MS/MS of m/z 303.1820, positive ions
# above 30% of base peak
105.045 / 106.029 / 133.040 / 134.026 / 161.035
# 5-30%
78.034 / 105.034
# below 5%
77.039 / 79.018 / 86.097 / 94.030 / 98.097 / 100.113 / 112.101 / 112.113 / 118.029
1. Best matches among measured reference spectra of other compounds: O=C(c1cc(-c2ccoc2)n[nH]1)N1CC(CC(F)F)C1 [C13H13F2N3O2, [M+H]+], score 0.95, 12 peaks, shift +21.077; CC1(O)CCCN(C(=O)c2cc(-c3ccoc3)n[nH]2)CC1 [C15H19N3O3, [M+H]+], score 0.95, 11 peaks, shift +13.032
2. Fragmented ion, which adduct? [M+H]+
3. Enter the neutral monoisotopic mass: 302.1743
4. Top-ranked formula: C16H22N4O2
5. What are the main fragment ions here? 161.035 C8H5N2O2+, 133.040 C7H5N2O+, 118.029 C7H4NO+, 105.045 C6H5N2+, 100.113 C6H14N+, 94.030 C5H4NO+, 78.034 C5H4N+
6. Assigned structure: c1(-c2cc(C(=O)N3CCCN(C)CC3CC)[nH]n2)ccoc1
7. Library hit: 2-ethyl-1-[3-(furan-3-yl)-1H-pyrazole-5-carbonyl]-4-methyl-1,4-diazepane
8. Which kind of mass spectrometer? Bruker timsTOF Pro 2
9. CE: 60 eV
10. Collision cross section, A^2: 168.6
